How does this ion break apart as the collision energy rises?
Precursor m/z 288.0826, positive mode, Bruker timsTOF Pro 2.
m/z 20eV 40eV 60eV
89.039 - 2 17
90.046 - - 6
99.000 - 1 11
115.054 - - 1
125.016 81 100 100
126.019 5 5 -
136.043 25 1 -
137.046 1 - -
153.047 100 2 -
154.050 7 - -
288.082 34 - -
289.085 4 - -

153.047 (C9H10Cl+) dominates at low energy and 125.016 (C7H6Cl+) at high energy.
1. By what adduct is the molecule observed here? [M+H]+
2. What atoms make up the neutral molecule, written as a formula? C13H18ClNO2S
3. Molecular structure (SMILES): CC(Cc1ccc(Cl)cc1)NC1CCS(=O)(=O)C1
